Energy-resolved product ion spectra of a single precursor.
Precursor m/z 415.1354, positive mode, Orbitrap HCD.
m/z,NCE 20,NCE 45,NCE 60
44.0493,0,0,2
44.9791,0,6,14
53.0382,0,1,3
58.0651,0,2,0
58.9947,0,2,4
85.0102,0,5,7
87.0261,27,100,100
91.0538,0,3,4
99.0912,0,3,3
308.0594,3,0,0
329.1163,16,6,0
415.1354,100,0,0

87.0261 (C4H7S+) becomes the base peak at high energy, while 415.1354 (C18H27N2O5S2+) holds that role at low energy.
adduct: [M+H]+
fragments: 329.1163 C14H21N2O5S+; 87.0261 C4H7S+; 44.9791 CHS+
formula: C18H26N2O5S2
smiles: COC(=O)c1ccc(OC)c(S(=O)(=O)N2CCCN(C3CCSC3)CC2)c1
